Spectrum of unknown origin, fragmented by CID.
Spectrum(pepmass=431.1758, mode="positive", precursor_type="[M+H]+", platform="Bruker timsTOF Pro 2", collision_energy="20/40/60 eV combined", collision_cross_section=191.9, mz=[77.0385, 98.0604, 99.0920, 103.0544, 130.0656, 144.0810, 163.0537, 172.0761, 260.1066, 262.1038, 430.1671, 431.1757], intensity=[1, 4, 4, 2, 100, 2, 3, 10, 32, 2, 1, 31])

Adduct [M+H]+ -> M = 431.1758 - 1.0073 = 430.1685 Da
Elemental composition C21H26N4O4S (+2.4 ppm, RDBE 11), picked from 181 formulas within 10 ppm.
Main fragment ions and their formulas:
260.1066 C10H18N3O3S+, loss of C11H9NO
172.0761 C11H10NO+, loss of C10H17N3O3S
130.0656 C9H8N+, loss of C12H19N3O4S; indolylmethyl (quinolinium)
99.0920 C5H11N2+, loss of C16H16N2O4S
98.0604 C5H8NO+, loss of C16H19N3O3S
Matched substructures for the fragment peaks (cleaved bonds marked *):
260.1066 *N1CCCN(S(=O)(=O)c2c(C)noc2C)CC1
172.0761 *C(=O)CCc1c[nH]c2ccccc12
130.0656 *Cc1c[nH]c2ccccc12
99.0920 *N1CCCN(*)CC1
The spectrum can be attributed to 1-{4-[(3,5-dimethyl-1,2-oxazol-4-yl)sulfonyl]-1,4-diazepan-1-yl}-3-(1H-indol-3-yl)propan-1-one, C21H26N4O4S, C1CN(S(=O)(=O)c2c(C)noc2C)CCCN1C(=O)CCc1c[nH]c2ccccc12.
